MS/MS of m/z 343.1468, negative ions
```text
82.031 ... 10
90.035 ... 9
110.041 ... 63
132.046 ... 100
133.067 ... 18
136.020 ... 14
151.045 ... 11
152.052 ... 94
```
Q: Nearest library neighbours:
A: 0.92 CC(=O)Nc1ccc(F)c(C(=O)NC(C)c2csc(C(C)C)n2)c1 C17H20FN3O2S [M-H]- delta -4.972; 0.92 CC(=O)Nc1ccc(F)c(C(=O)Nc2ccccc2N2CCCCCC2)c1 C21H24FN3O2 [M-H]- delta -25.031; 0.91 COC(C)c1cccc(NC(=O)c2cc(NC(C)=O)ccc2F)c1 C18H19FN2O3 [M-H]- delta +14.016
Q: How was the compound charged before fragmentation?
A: [M-H]-
Q: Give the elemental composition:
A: C19H21FN2O3
Q: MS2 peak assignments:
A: 152.052 C8H7FNO-; 151.045 C8H6FNO-; 132.046 C8H6NO-; 110.041 C6H5FN-; 90.035 C6H4N-
Q: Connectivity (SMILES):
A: COc1ccccc1C(C)(C)NC(=O)c1cc(NC(C)=O)ccc1F
Q: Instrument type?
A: Bruker timsTOF Pro 2
Q: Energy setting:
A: 40 eV
Q: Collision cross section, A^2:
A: 183.8
